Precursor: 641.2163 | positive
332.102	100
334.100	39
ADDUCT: [2M+Na]+
FORMULA: C16H20ClNO3
INSTRUMENT: Bruker timsTOF Pro 2
COLLISION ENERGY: 60 eV
CCS: 237.0
